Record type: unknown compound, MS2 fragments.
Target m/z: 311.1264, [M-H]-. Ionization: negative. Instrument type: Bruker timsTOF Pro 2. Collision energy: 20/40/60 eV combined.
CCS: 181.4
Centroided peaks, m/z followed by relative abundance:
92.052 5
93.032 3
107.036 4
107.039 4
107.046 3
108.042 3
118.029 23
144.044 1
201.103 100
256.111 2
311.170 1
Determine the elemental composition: C15H16N6O2
Resolved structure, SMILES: O=C(Cn1cnnn1)N1CCC(c2nc3ccccc3o2)CC1
What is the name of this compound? 1-[4-(1,3-benzoxazol-2-yl)piperidin-1-yl]-2-(1H-1,2,3,4-tetrazol-1-yl)ethan-1-one
